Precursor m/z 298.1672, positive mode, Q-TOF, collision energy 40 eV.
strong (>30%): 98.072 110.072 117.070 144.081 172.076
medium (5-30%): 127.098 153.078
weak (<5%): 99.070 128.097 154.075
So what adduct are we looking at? [M+H]+
How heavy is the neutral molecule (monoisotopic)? 297.1590
Parent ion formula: C16H20N5O+
Peak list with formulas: 172.076 C11H10NO+, 144.081 C10H10N+, 127.098 C5H11N4+, 110.072 C5H8N3+, 98.072 C4H8N3+
Fragment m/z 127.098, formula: C5H11N4+
Neutral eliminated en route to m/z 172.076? C5H10N4
Elemental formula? C16H19N5O
Calc. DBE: 10
What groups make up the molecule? amide, benzene ring, indole
Write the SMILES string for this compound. Cc1ccc2[nH]c(C(=O)NCc3nnc(C)n3C)cc2c1C
